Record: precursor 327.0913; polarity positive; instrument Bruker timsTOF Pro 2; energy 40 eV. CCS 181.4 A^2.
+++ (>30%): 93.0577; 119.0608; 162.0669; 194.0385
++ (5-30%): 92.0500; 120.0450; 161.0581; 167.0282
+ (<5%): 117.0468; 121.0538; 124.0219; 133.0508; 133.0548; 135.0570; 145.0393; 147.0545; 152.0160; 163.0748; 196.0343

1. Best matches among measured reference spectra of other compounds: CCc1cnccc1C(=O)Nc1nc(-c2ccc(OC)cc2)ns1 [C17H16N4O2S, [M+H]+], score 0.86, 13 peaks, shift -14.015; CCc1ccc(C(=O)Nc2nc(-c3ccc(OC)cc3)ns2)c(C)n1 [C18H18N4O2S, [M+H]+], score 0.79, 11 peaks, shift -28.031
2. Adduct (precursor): [M+H]+
3. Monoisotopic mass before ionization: 326.0837
4. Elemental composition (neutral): C16H14N4O2S
5. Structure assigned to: N-[3-(4-methoxyphenyl)-1,2,4-thiadiazol-5-yl]-6-methylpyridine-3-carboxamide
6. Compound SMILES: COc1ccc(-c2nsc(NC(=O)c3ccc(C)nc3)n2)cc1
